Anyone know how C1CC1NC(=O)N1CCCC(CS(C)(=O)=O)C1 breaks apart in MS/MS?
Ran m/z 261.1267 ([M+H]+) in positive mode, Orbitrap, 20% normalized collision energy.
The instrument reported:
m/e|Height|Ion
81.0001|3|CH5O2S+
81.0694|18|C6H9+
124.0752|24|C7H10NO+
178.0891|100|C7H16NO2S+
204.0685|54|C8H14NO3S+
261.1266|5|C11H21N2O3S+
